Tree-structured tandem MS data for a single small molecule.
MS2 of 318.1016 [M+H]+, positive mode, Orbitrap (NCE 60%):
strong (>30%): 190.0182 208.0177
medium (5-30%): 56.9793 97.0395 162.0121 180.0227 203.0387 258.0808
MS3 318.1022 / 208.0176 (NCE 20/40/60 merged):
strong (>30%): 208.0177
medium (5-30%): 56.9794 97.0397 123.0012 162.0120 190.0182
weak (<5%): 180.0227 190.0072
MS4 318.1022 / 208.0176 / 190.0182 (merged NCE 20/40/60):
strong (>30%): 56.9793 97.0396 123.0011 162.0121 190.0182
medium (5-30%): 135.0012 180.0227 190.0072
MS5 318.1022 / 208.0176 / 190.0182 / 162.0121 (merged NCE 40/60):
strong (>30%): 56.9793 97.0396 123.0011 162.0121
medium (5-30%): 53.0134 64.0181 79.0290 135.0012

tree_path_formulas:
C14H16N5O2S+, minus C6H10N2 gives C8H6N3O2S+
Question: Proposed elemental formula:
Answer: C14H15N5O2S
Question: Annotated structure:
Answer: CC1CN(C(=O)c2csc(-c3ncccn3)n2)CC(=O)N1C
